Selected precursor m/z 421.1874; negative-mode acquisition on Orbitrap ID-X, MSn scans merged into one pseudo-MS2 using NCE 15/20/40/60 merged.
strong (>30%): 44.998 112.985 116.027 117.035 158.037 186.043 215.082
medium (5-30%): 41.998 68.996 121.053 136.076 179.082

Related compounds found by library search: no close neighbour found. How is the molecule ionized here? [M-H]-. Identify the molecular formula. C23H26N4O4. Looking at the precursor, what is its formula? C23H25N4O4-. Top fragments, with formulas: 215.082 C12H11N2O2-; 186.043 C10H6N2O2-; 117.035 C8H5O-; 116.027 C8H4O-; 41.998 CNO-. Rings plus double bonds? 13. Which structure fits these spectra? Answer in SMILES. CCOc1ccc(-c2ccc(=O)n(CCNC(=O)Nc3cc(C)ccc3OC)n2)cc1.
